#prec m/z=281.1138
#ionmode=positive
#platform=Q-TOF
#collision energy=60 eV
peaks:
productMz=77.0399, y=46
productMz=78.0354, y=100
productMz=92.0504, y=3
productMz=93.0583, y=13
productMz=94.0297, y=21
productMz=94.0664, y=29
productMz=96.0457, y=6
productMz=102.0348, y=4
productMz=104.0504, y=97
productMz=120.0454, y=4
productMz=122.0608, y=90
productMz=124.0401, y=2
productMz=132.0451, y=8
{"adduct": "[M+H]+", "formula": "C13H16N2O5", "name": "4-(3-ethoxypyridine-2-carbonyl)morpholine-2-carboxylic acid", "smiles": "CCOc1cccnc1C(=O)N1CCOC(C(=O)O)C1"}
